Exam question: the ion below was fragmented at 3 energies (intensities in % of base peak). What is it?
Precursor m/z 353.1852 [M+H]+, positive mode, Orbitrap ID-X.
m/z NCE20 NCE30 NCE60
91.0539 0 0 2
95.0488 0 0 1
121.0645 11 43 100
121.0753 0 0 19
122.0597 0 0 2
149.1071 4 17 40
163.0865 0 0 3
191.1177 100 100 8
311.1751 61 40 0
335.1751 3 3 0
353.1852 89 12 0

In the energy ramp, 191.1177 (C11H15N2O+) starts as the base peak and 121.0645 (C8H9O+) ends as it.
{"fragments": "311.1751 C19H23N2O2+, 191.1177 C11H15N2O+, 149.1071 C9H13N2+, 121.0753 C7H9N2+, 121.0645 C8H9O+", "formula": "C21H24N2O3", "smiles": "c1cc(CCC(=O)Nc2ccc3c(c2)N(C(C)=O)CCC3)ccc1OC"}
